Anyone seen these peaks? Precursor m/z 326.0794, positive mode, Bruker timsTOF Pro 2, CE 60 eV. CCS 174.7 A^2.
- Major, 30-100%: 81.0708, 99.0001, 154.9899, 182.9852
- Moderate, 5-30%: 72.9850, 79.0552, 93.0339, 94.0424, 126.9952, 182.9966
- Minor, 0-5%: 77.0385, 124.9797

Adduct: [M+H]+
Candidate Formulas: C15H16ClNO5 (+1.3 ppm), C15H12N5O2P (-2.3 ppm), C10H17Cl2N5O3 (+3.9 ppm), C15H17FNO2PS (+6.0 ppm), C14H11N7OS (-7.6 ppm); 76 CHNOPSFCl formulas within 10 ppm
Formula: C15H16ClNO5
Fragments: 182.9852 C8H4ClO3+; 154.9899 C7H4ClO2+; 126.9952 C6H4ClO+; 99.0001 C5H4Cl+; 81.0708 C6H9+
Smiles: O=C(NC1CCC(C(=O)O)CC1)c1cc(Cl)c2c(c1)OCO2
